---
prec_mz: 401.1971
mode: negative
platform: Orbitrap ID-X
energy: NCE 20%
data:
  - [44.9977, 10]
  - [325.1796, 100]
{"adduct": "[M+HCOO]-", "formula": "C22H28O4", "fragments": "325.1796 C21H25O3-", "smiles": "C12(C)CC=C3C(CCC4=CC(=O)C=CC43C)C1CC(C)C2(O)C(=O)CO", "name": "vamorolone"}
